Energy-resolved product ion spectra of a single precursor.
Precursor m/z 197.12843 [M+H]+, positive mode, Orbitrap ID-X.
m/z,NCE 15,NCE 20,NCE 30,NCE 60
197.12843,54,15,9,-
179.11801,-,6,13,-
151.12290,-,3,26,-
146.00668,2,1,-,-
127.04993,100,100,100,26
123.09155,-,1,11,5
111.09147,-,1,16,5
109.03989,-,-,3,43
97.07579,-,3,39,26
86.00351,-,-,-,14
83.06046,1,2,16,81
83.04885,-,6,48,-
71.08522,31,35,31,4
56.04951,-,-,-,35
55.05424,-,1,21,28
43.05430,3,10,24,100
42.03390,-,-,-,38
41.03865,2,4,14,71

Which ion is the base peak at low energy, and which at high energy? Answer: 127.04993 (C5H7N2O2+) and 43.05430 (C3H7+), respectively.
Q: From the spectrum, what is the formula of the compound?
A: C10H16N2O2
Q: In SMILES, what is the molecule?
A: Cc1c(C(=O)O)cnn1C(C)C(C)C
